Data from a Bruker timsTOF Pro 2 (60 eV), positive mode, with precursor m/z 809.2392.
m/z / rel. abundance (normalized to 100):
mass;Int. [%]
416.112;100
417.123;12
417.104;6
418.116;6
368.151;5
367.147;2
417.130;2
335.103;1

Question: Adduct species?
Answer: [2M+Na]+
Question: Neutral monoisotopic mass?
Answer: 393.1259
Question: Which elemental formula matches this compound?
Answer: C20H19N5O2S
Question: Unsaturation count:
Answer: 14
